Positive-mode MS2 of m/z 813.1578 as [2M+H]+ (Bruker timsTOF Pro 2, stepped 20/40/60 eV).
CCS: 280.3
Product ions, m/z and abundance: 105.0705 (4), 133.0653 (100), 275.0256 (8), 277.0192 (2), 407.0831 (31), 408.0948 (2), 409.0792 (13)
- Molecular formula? C19H19ClN2O4S
- Give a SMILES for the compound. O=C(NC1CCOc2ccccc21)c1ccc(Cl)c(S(=O)(=O)NC2CC2)c1
- Identify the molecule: 4-chloro-3-(cyclopropylsulfamoyl)-N-(3,4-dihydro-2H-1-benzopyran-4-yl)benzamide
